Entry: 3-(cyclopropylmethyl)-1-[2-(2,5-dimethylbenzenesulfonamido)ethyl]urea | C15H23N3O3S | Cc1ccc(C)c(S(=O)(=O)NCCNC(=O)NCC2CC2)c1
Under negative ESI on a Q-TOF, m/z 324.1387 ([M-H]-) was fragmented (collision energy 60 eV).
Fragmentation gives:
mz,intensity,formula
63.9631,433,O2S-
64.9711,583,HO2S-
91.9816,531,CH2NO2S-
105.0715,431,C8H9-
120.0813,55,
121.0622,40,
121.0649,88,
123.0234,216,C2H7N2O2S-
130.0641,58,
151.0223,52,C8H7OS-
169.0330,999,C8H9O2S-
184.0424,193,C8H10NO2S-
CCS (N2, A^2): 177.8
